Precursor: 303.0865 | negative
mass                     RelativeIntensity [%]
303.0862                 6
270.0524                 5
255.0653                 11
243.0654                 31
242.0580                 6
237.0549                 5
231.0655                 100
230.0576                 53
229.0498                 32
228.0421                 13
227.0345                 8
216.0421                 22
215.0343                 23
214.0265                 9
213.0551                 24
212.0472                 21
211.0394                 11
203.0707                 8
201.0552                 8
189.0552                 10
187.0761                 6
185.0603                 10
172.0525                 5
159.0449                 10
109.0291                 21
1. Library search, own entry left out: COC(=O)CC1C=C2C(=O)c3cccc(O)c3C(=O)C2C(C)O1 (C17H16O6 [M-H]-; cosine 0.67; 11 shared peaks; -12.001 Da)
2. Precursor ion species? [M-H]-
3. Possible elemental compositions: C10H17FN6S2 (-0.8 ppm), C13H8N10 (+1.4 ppm), C17H17FO2S (+1.5 ppm), C12H20F4S2 (-1.6 ppm), C16H16O6 (-3.0 ppm); 25 CHNOPSFCl formulas within 5 ppm
4. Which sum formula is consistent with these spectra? C16H16O6
5. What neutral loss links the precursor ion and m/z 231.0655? C3H4O2
6. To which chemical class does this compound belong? Organooxygen compounds / Ethers
7. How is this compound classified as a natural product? Shikimates and Phenylpropanoids; Isoflavonoids
8. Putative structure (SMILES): Oc1cc2c(cc1O)CC(O)(CO)COc1cc(O)ccc1-2
9. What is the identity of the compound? (R)-7-(Hydroxymethyl)-7,8-dihydro-6H-dibenzo[b,d]oxocine-3,7,10,11-tetraol
10. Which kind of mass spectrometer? Orbitrap ID-X
11. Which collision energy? NCE 45
